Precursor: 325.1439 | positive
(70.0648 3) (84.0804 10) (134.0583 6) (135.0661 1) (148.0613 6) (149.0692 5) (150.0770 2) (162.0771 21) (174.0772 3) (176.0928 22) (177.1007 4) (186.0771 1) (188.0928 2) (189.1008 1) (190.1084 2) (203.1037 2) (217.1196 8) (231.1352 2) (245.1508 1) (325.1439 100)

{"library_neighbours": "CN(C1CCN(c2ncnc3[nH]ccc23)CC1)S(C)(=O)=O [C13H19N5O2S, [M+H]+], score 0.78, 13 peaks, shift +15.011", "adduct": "[M+H]+", "formula": "C13H20N6O2S", "fragments": "217.1196 C10H13N6+; 176.0928 C8H10N5+; 162.0771 C7H8N5+; 134.0583 C6H6N4+; 84.0804 C5H10N+", "diagnostic_ions": "84.0804 = tetrahydropyridinium (piperidine type)", "groups": "sulfonamide; piperidine; imidazole; pyrimidine", "smiles": "c12c(N3CCC(N(C)S(C)(=O)=O)CC3)ncnc1ncn2C", "instrument": "Orbitrap ID-X", "collision_energy": "stepped or merged NCE 15/20/45/60"}
